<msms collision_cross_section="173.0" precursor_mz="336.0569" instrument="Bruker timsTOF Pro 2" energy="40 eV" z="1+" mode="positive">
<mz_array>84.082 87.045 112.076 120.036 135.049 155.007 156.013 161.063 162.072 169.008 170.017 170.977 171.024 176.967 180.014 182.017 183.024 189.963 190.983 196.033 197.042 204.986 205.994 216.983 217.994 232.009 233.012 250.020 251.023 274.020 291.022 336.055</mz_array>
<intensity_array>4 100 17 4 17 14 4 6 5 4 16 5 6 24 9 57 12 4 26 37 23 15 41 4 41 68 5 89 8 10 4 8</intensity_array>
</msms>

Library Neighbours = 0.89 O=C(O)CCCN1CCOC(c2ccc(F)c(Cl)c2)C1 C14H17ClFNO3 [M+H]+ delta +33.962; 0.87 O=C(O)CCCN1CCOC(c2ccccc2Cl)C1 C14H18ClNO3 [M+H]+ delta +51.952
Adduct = [M+H]+
Candidate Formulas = C14H16Cl2FNO3 (+1.5 ppm), C16H9N5O2S (+5.8 ppm), C12H13Cl2F2N5 (-5.9 ppm), C12H14FNO7S (+6.3 ppm), C12H18ClN3O2S2 (-9.8 ppm); 96 CHNOPSFCl formulas within 10 ppm
Formula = C14H16Cl2FNO3
Fragments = 250.020 C10H11Cl2FNO+, 232.009 C10H9Cl2FN+, 87.045 C4H7O2+
Smiles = c1(Cl)cc(Cl)c(F)cc1C1CN(CCCC(=O)O)CCO1
